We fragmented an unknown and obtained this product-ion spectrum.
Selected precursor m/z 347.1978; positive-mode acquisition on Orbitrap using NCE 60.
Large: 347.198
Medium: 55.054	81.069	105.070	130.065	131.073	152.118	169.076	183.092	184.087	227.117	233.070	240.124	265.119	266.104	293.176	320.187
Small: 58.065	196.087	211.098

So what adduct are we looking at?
[M+H]+
Formula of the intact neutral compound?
C20H22N6
Structure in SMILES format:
C1CCCC(c2nc3c4cnn(-c5cc(C)ccc5C)c4ncn3n2)C1
